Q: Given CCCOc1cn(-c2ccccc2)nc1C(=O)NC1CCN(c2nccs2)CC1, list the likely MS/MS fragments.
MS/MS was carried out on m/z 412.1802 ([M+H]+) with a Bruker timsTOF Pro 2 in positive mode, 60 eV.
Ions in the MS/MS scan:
77.0393 23 C6H5+
104.0501 50
113.0173 75 C4H5N2S+
132.0450 10
139.0331 19 C6H7N2S+
187.0506 100 C10H7N2O2+
211.0874 11 C13H11N2O+
Ion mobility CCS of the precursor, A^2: 203.6
